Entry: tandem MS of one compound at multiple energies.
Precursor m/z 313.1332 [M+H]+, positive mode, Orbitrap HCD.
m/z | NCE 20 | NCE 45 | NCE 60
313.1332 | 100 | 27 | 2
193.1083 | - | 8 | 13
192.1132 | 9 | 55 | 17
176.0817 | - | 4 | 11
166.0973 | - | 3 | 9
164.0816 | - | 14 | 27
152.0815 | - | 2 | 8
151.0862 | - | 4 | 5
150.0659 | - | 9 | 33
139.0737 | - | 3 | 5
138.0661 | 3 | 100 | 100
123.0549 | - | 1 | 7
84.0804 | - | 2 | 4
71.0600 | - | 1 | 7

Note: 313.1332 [C13H21N4O3S+] is the top peak at low CE, replaced by 138.0661 [C6H8N3O+] once the energy is high.
Peak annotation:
193.1083 C9H13N4O+, 192.1132 C10H14N3O+, 176.0817 C9H10N3O+, 164.0816 C8H10N3O+, 150.0659 C7H8N3O+, 138.0661 C6H8N3O+
Best-fit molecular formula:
C13H20N4O3S
Output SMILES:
COc1cc(N2CCC(NS(=O)(=O)C3CC3)CC2)ncn1
